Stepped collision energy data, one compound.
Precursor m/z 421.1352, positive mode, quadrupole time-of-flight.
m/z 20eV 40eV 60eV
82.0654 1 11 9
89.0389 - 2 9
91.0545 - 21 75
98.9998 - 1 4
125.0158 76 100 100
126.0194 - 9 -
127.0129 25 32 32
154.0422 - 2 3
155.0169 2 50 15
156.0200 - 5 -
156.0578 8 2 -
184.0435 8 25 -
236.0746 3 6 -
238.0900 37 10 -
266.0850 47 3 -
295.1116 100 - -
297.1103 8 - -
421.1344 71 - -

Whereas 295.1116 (C14H19N2O3S+) is the most intense fragment under gentle conditions, 125.0158 (C7H6Cl+) prevails under harsh ones.
Ion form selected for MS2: [M+H]+. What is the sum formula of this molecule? C21H25ClN2O3S. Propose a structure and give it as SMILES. Cc1ccc(S(=O)(=O)N2CCC(C(=O)N(C)Cc3ccc(Cl)cc3)CC2)cc1.
